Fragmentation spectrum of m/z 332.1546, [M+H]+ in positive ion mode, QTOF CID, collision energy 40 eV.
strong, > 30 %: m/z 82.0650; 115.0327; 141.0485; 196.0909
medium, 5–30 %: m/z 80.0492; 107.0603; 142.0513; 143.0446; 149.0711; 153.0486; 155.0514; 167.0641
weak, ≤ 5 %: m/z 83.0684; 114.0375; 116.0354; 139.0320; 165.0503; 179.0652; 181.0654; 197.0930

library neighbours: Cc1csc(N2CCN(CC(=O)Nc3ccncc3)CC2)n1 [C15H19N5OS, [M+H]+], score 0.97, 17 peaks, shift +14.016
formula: C16H21N5OS
fragments: 141.0485 C6H9N2S+; 115.0327 C4H7N2S+; 82.0650 C5H8N+
groups: amide, tertiary amine, pyridine, piperazine, thiazole
smiles: Cc1csc(N2CCN(CC(=O)NCc3ccccn3)CC2)n1
